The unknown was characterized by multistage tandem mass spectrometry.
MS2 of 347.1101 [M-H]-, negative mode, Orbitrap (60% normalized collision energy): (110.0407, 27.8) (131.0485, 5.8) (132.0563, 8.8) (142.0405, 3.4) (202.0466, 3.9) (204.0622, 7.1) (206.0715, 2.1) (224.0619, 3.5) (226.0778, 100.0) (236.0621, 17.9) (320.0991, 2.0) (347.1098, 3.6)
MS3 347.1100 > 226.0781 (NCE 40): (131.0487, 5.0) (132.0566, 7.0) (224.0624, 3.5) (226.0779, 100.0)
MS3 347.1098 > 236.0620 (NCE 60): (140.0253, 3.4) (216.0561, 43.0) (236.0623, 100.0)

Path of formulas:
C20H13F2N4- -(C6H6FN)-> C14H7FN3-
Formula	C20H14F2N4
Smiles	Fc1ccc(Nc2nc3ccccc3nc2Nc2ccc(F)cc2)cc1
Name	N2,N3-bis(4-fluorophenyl)quinoxaline-2,3-diamine
